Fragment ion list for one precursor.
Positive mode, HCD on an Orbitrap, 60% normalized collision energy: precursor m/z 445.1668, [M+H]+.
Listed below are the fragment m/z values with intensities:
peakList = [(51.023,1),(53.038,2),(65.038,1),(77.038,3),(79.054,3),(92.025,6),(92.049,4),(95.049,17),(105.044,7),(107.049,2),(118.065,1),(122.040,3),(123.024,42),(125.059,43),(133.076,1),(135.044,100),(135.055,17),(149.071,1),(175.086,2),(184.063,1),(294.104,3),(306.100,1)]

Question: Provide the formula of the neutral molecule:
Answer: C25H21FN4O3
Question: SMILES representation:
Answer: [nH]1c(C)c(C(=NNC(=O)c2cccc(OC)c2)c2ccccc2F)c(=O)n1-c1ccccc1
Question: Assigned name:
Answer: N'-[(2-fluorophenyl)(5-hydroxy-3-methyl-1-phenyl-1H-pyrazol-4-yl)methylene]-3-methoxybenzohydrazide
